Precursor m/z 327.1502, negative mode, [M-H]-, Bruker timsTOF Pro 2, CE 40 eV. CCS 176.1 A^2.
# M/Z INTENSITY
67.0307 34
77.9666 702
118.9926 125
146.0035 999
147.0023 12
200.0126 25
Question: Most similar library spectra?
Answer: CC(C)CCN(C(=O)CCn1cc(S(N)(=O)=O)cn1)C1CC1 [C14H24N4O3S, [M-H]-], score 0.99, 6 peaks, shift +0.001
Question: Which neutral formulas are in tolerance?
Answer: C14H24N4O3S (+1.7 ppm), C12H26F2N4S2 (+2.4 ppm), C14H24F4N2S (-6.6 ppm), C10H20N10OS (+9.9 ppm); 44 CHNOPSFCl formulas within 10 ppm
Question: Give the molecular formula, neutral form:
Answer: C14H24N4O3S
Question: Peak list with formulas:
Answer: 146.0035 C3H4N3O2S-; 77.9666 NO2S-; 67.0307 C3H3N2-
Question: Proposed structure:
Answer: CN(C(=O)CCn1cc(S(N)(=O)=O)cn1)C1CCCCCC1
